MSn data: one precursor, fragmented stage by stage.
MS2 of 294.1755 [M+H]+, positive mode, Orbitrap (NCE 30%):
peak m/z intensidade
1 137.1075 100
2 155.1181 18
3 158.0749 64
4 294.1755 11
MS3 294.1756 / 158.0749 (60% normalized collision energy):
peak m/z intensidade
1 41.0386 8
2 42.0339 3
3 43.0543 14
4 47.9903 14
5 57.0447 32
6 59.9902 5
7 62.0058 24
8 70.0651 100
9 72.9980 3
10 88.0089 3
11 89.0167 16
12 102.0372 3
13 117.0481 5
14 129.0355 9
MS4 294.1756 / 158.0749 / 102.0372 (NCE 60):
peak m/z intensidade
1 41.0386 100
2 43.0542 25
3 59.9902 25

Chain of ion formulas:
C14H24N5S+, minus C8H12N2 gives C6H12N3S+, minus C2H4N2 gives C4H8NS+
Formula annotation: C14H23N5S. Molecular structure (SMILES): [nH]1nc(C(C)(C)C)cc1CN(C)c1nc(CCC)ns1.
